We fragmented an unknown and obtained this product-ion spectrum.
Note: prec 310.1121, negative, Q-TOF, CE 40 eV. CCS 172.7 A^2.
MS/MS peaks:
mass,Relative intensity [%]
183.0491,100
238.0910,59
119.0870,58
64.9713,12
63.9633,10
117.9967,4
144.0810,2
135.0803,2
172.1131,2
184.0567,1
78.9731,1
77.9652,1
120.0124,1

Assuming [M-H]-, subtracting the adduct gives 310.1121 + 1.0073 = 311.1194 Da for the neutral.
Elemental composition C15H21NO4S (+0.8 ppm, RDBE 6), picked from 35 formulas within 10 ppm.
Consistent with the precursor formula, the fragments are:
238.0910 C12H16NO2S-, loss of C3H4O2
183.0491 C9H11O2S-, loss of C6H9NO2
119.0870 C9H11-, loss of C6H9NO4S
117.9967 C3H4NO2S-, loss of C12H16O2
64.9713 HO2S-, loss of C15H19NO2
63.9633 O2S-, loss of C15H20NO2
Substructure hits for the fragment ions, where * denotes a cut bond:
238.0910 *N(C1CC1)S(=O)(=O)c1c(C)cc(C)cc1C
183.0491 *S(=O)(=O)c1c(C)cc(C)cc1C
119.0870 *c1c(C)cc(C)cc1C
117.9967 *N(C1CC1)S(*)(=O)=O
So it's Cc1cc(C)c(S(=O)(=O)N(CCC(=O)O)C2CC2)c(C)c1, which fits C15H21NO4S.
